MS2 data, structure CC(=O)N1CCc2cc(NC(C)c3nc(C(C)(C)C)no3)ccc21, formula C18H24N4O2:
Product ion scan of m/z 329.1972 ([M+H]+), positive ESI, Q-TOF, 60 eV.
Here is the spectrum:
119.073,100 (C8H9N+) | 133.076,65 (C8H9N2+) | 118.065,59 (C8H8N+) | 134.084,44 (C8H10N2+) | 161.107,28 (C10H13N2+) | 159.092,25 (C10H11N2+) | 144.081,18 (C10H10N+) | 160.099,16 (C10H12N2+) | 203.119,16 (C12H15N2O+) | 133.089,15 (C9H11N+) | 132.081,10 (C9H10N+)
